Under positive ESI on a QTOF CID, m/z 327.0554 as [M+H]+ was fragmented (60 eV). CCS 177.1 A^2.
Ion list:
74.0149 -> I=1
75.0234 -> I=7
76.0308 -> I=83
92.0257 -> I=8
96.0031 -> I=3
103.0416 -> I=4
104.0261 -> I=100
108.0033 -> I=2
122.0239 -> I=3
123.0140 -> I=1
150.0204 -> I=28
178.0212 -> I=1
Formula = C15H10N4O3S
Smiles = O=C(Nc1nc(-c2ccccc2)ns1)c1cccc([N+](=O)[O-])c1
Name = 3-nitro-N-(3-phenyl-1,2,4-thiadiazol-5-yl)benzamide
